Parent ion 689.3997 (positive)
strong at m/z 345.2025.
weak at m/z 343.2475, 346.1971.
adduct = [2M+H]+
formula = C17H24N6O2
instrument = Bruker timsTOF Pro 2
collision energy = 20 eV
ccs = 259.8
